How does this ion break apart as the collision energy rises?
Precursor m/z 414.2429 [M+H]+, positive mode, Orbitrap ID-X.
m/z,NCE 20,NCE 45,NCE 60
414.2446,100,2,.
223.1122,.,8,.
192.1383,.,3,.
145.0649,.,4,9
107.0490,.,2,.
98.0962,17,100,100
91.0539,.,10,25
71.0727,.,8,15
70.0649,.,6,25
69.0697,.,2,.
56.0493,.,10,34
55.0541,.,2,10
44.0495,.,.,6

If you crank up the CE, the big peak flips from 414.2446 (C28H32NO2+) to 98.0962 (C6H12N+).
Main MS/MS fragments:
98.0962 C6H12N+, 91.0539 C7H7+, 71.0727 C4H9N+, 70.0649 C4H8N+, 56.0493 C3H6N+
Molecular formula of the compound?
C28H31NO2
Which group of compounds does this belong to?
Phenylnaphthalenes
Which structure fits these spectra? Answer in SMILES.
c1cccc(C2CCc3cc(O)ccc3C2c2ccc(OCCN3CCCC3)cc2)c1
Which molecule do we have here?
Lasofoxifene
